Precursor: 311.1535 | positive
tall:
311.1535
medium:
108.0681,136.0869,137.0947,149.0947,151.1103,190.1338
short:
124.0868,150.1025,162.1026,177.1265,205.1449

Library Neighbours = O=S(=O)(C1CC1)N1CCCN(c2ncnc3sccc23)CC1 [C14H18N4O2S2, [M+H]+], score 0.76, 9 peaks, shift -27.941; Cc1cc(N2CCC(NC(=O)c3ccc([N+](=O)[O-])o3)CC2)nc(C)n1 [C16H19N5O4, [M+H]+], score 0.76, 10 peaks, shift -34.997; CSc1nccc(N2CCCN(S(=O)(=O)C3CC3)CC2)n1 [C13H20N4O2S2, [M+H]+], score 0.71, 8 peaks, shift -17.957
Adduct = [M+H]+
Neutral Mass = 310.1463
Formula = C14H22N4O2S
Precursor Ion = C14H23N4O2S+
Smiles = Cc1cc(N2CCCC(NS(=O)(=O)C3CC3)C2)nc(C)n1
Instrument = Orbitrap ID-X
Collision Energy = merged NCE 20/60
